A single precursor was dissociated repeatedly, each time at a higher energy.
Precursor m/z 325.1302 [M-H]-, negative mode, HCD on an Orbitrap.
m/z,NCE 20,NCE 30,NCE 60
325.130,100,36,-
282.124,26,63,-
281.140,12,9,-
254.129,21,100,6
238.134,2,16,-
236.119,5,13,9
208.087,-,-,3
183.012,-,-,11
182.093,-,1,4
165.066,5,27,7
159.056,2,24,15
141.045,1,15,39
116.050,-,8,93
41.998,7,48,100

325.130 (C17H17N4O3-) dominates at low energy and 41.998 (CNO-) at high energy.
- State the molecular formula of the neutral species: C17H18N4O3
- Best-matching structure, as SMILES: c12ccccc1cc(C(=O)NC1CCCCC13NC(=O)NC3=O)[nH]2
